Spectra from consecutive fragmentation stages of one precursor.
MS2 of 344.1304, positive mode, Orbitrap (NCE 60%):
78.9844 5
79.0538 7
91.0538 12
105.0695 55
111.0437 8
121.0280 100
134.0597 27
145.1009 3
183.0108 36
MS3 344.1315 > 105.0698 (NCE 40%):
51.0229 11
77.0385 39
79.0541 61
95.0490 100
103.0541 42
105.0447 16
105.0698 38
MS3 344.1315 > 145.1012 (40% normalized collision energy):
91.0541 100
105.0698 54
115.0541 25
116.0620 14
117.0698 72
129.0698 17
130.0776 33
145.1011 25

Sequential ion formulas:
C19H22NO3S+ -(C8H9NO3S)-> C11H13+
{"adduct": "[M+H]+", "formula": "C19H21NO3S", "smiles": "CC1(C)CN(C(=O)c2ccc(S(C)(=O)=O)cc2)C1c1ccccc1"}
